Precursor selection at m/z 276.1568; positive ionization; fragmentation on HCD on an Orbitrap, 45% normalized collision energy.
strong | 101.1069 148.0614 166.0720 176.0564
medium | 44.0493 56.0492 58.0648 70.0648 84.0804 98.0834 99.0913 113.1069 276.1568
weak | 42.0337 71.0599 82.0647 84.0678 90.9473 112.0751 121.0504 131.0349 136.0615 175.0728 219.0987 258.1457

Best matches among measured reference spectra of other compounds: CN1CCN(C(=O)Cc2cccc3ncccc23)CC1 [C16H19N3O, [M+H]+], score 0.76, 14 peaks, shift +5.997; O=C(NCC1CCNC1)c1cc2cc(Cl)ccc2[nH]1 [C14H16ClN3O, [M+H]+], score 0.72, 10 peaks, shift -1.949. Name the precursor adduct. [M+H]+. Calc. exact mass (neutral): 275.1495. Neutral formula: C12H17N7O. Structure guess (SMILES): CC1CNCCN1C(=O)Cn1cnc2c(N)ncnc21.
